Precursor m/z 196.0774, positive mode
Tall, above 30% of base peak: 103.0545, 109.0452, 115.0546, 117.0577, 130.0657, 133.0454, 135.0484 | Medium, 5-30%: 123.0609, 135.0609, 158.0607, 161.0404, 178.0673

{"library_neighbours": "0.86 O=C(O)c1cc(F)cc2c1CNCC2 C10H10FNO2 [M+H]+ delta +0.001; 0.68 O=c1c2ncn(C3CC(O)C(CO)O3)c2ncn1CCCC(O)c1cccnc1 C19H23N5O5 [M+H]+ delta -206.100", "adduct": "[M+H]+", "candidate_formulas": "C10H10FNO2 (+2.9 ppm), C7H11F2NO3 (-3.0 ppm)", "formula": "C10H10FNO2", "precursor_ion": "C10H11FNO2+", "fragments": "133.0454 C9H6F+, 130.0657 C9H8N+, 117.0577 C8H7N+, 115.0546 C9H7+, 109.0452 C7H6F+", "diagnostic_ions": "109.0452 = fluorobenzyl", "groups": "carboxylic acid; secondary amine; benzene ring; aryl fluoride", "smiles": "c1cc(C(=O)O)c2c(c1F)CCNC2", "instrument": "Orbitrap ID-X", "collision_energy": "60% (normalized)"}
